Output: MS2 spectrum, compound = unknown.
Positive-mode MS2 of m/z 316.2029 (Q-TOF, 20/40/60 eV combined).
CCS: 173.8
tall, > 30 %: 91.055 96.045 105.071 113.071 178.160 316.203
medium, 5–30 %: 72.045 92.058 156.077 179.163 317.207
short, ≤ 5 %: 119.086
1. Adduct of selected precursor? [M+H]+
2. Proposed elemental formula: C18H25N3O2
3. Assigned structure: Cc1cc(CNC(=O)NCC(Cc2ccccc2)C(C)C)on1
4. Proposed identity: 1-(2-benzyl-3-methylbutyl)-3-[(3-methyl-1,2-oxazol-5-yl)methyl]urea
